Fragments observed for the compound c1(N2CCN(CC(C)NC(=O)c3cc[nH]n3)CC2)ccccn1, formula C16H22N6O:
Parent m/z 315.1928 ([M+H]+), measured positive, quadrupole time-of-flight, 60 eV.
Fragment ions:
intense (30-100%): 94.0402 [C4H4N3+]; 95.0242 [C4H3N2O+] | moderate (5-30%): 121.0764 [C7H9N2+]; 78.0338 [C5H4N+]; 147.0924 [C9H11N2+]; 152.0822 [C7H10N3O+]; 119.0609 [C7H7N2+] | faint (0-5%): 132.0685 [C8H8N2+]
CCS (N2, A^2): 177.4
